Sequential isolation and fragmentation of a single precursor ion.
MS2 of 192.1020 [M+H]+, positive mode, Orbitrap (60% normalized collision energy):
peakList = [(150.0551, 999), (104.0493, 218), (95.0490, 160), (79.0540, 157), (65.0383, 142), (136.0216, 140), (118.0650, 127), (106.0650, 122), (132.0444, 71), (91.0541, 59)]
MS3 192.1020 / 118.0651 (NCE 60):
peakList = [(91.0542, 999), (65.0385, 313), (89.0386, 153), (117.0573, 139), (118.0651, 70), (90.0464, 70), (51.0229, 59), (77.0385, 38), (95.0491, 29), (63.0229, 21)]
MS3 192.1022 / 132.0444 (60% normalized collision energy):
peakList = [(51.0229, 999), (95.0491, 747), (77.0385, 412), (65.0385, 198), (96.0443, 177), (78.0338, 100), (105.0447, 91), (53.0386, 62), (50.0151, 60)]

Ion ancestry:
C11H14NO2+, minus C3H6O2 gives C8H8N+
C11H14NO2+, minus C3H8O gives C8H6NO+
Formula	C11H13NO2
Smiles	O=C(O)c1cccc(N2CCCC2)c1
